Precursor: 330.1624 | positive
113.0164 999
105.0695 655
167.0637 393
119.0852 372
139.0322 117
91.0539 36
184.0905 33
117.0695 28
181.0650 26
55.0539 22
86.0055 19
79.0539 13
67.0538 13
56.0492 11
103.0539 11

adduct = [M+H]+
neutral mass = 329.1562
formula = C18H23N3OS
smiles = Cc1ccccc1CCC(=O)NC1CCN(c2nccs2)CC1
instrument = Orbitrap ID-X
collision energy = 60% (normalized)
